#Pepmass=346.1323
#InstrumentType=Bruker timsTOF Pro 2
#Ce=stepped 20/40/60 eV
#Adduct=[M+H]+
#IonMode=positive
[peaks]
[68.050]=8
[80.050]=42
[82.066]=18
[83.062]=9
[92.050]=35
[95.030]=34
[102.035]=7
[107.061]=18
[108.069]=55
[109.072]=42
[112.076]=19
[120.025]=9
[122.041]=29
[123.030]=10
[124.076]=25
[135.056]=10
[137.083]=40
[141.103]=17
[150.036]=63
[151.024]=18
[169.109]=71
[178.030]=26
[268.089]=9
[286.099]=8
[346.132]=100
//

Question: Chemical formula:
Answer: C16H16FN5O3
Question: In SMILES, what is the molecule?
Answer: COC1CN(C(=O)Cc2noc3ccc(F)cc23)CC1c1c[nH]nn1
